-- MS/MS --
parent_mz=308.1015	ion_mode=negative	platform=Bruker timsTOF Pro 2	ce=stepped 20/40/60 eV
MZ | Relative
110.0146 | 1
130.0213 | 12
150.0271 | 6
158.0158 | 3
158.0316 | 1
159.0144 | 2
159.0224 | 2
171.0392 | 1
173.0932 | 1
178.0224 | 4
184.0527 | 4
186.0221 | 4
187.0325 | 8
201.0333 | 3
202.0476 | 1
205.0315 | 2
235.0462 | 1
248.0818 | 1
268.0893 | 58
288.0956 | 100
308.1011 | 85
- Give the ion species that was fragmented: [M-H]-
- Proposed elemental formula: C15H14F3N3O
- Best-matching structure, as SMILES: O=C(c1c[nH]nc1-c1c(F)cccc1F)N1CCCC1CF
